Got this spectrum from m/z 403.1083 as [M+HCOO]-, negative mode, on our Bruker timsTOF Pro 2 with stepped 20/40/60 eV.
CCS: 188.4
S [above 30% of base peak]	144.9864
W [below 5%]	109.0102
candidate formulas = C16H20ClFN2O4 (+1.5 ppm), C13H19F4N2O3P (+8.8 ppm), C20H20FO3P (-9.2 ppm), C11H16FN8O3P (+9.5 ppm); 102 CHNOPSFCl formulas within 10 ppm
formula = C16H20ClFN2O4
smiles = c1(F)ccc(OCC(=O)N2CCCC2(COC)C(=O)NC)c(Cl)c1
